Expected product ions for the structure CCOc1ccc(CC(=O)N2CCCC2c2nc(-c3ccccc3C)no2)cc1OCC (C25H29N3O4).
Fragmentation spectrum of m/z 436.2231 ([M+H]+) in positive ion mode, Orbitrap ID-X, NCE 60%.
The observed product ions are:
M/Z	Height
70.0648	100
123.0438	15
151.0752	9
179.1069	2
